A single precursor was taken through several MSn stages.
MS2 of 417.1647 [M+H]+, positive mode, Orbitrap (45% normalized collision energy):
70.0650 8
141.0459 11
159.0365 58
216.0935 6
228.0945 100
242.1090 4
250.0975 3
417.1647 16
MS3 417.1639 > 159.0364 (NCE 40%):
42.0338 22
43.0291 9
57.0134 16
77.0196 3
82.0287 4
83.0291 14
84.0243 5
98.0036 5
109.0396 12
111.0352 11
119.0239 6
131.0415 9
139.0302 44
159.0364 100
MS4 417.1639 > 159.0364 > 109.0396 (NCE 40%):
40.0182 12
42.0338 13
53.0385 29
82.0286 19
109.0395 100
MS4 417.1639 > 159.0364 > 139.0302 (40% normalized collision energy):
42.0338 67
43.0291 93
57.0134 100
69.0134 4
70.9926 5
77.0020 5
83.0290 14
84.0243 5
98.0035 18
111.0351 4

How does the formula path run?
C20H20F3N6O+ -(C14H15FN4)-> C6H5F2N2O+ -(CF2)-> C5H5N2O+
C20H20F3N6O+ -(C14H15FN4)-> C6H5F2N2O+ -(FH)-> C6H4FN2O+
Q: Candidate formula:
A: C20H19F3N6O
Q: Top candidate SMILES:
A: Cn1cc(C(=O)N2CCN(c3ncnc(-c4ccccc4)c3F)CC2)c(C(F)F)n1
